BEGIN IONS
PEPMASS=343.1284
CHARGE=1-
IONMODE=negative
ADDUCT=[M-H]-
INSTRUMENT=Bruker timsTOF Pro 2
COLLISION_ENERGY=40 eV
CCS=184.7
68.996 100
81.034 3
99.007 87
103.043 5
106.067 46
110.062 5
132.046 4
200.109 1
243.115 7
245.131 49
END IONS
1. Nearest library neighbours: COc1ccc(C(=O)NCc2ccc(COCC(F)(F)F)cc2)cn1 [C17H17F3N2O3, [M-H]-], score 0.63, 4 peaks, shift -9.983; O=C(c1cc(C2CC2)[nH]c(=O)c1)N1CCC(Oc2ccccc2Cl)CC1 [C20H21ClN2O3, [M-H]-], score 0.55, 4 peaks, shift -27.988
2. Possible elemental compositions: C18H23ClF2O2 (+0.6 ppm), C16H19F3N2O3 (+2.6 ppm), C19H24N2S2 (-7.0 ppm), C11H22F2N4O4S (+7.8 ppm); 72 CHNOPSFCl formulas within 10 ppm
3. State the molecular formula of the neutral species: C16H19F3N2O3
4. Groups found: amide, lactam, benzene ring, trifluoromethyl
5. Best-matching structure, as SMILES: CN1C(=O)CCCC1C(=O)Nc1ccc(COCC(F)(F)F)cc1
